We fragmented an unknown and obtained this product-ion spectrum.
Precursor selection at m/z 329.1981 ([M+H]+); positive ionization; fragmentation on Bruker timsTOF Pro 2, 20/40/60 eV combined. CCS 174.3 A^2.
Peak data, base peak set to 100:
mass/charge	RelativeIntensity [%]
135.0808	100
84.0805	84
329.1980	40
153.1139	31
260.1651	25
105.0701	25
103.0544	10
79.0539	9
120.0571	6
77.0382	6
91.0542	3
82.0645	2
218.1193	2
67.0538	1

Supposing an [M+H]+ ion, M works out to 329.1981 - 1.0073 = 328.1908 Da.
Mass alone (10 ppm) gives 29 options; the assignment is C18H24N4O2, error +2.7 ppm, RDBE 9.
Given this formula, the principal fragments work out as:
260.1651 C16H22NO2+, loss of C2H3N3
153.1139 C7H13N4+, loss of C11H12O2
135.0808 C9H11O+, loss of C9H14N4O
105.0701 C8H9+, loss of C10H16N4O2
103.0544 C8H7+, loss of C10H18N4O2
84.0805 C5H10N+, loss of C13H15N3O2; tetrahydropyridinium (piperidine type)
79.0539 C6H7+, loss of C12H18N4O2
Substructure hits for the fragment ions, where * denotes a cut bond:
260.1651 *C1CCN(C(=O)CC(C)c2ccc(OC)cc2)CC1
153.1139 *N1CCC(n2ccnn2)CC1
135.0808 *C(C)c1ccc(OC)cc1
105.0701 *c1ccc(C(*)C)cc1
Correct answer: C(C(=O)N1CCC(n2ccnn2)CC1)C(C)c1ccc(OC)cc1 with formula C18H24N4O2
